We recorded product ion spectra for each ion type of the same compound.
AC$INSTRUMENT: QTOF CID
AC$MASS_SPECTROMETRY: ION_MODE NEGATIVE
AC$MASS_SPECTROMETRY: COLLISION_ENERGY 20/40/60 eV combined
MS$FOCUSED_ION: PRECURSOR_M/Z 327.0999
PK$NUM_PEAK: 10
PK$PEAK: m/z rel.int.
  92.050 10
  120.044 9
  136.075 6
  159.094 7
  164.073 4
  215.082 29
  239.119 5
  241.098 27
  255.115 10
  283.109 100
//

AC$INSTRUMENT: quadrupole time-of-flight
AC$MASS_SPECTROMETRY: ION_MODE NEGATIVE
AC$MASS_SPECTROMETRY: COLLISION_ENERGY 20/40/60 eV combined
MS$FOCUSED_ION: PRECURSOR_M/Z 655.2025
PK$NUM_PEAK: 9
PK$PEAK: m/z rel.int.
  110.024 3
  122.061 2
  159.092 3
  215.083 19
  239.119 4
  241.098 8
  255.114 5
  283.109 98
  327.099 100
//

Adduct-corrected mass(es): 328.1072 from 327.0999 as [M-H]-, 328.1049 from 655.2025 as [2M-H]-.
Formula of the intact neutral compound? C17H16N2O5
Annotate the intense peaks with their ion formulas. from the [2M-H]- precursor, 327.099 C17H15N2O5-; 283.109 C16H15N2O3-; 255.114 C15H15N2O2-; 241.098 C14H13N2O2-; 215.083 C12H11N2O2-
Can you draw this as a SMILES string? CC1CC(NC(=O)c2ccc(C(=O)O)o2)C(=O)N1c1ccccc1
